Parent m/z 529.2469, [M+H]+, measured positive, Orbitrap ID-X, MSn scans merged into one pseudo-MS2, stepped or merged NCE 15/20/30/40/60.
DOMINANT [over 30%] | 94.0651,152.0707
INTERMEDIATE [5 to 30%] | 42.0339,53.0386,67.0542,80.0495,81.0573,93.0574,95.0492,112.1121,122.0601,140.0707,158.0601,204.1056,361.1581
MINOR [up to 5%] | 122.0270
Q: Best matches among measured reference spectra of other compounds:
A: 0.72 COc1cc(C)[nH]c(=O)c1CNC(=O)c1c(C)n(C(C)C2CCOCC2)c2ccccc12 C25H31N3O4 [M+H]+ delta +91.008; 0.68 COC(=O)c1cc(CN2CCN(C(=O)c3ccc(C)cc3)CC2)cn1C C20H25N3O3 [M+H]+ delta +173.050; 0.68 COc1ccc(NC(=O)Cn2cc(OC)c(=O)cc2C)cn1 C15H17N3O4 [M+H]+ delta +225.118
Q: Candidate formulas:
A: C26H40O9S (+0.6 ppm), C29H33N6O2P (-1.2 ppm), C27H36N4O5S (-1.9 ppm), C19H37FN6O8S (+3.5 ppm); 170 CHNOPSFCl formulas within 5 ppm
Q: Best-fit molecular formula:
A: C27H36N4O5S
Q: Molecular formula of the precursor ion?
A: C27H37N4O5S+
Q: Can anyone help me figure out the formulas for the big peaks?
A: 152.0707 C8H10NO2+, 122.0601 C7H8NO+, 94.0651 C6H8N+
Q: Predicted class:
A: Organoheterocyclic compounds > Indoles and derivatives > Indolecarboxylic acids and derivatives
Q: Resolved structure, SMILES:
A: C(C)(C1CCN(S(=O)(=O)CC)CC1)n1c(C)c(C(=O)NCc2c(OC)cc(C)[nH]c2=O)c2ccccc21
